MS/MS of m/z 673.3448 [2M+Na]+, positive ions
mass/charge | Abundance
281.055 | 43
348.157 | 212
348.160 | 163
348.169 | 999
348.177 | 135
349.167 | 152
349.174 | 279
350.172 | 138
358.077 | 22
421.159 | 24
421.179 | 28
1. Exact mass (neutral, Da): 325.1790
2. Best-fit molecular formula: C19H23N3O2
3. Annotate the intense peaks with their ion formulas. 348.169 C19H23N3NaO2+
4. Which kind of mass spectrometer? Bruker timsTOF Pro 2
5. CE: 40 eV
6. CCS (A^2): 249.6
